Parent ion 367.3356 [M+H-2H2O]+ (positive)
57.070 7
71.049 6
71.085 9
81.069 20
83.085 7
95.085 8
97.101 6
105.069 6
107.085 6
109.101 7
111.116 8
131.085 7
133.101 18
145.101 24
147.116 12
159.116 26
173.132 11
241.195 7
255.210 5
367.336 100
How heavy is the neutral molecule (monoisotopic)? 402.3498. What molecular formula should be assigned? C27H46O2. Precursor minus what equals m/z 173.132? C14H26. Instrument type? Orbitrap ID-X. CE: NCE 20%.
